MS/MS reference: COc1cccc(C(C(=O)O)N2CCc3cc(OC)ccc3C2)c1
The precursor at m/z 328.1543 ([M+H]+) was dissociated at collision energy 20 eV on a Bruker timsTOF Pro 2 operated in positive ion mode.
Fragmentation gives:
148.076	6
149.097	9
162.092	15
164.107	19
165.055	20
194.082	10
282.150	16
328.155	100
Collision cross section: 180.3
